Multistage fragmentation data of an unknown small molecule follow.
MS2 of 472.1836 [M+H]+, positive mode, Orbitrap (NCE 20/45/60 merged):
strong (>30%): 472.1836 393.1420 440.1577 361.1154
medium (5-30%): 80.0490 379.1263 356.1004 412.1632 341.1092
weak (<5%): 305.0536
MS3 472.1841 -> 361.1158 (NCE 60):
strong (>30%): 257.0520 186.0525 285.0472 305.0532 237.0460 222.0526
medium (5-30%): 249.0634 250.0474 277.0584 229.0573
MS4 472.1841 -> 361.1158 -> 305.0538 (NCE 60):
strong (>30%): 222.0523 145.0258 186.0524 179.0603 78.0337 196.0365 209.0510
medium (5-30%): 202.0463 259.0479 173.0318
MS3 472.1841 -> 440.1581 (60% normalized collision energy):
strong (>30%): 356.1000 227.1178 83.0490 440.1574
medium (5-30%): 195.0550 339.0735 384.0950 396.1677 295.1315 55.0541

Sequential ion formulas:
C25H25F3N3O3+ -(C6H9NO)-> C19H16F3N2O2+ -(C4H8)-> C15H8F3N2O2+
C25H25F3N3O3+ -(CH4O)-> C24H21F3N3O2+
{"formula": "C25H24F3N3O3", "smiles": "COC(=O)C1=C(N)N(c2cccc(C(F)(F)F)c2)C2=C(C(=O)CC(C)(C)C2)C1c1cccnc1"}
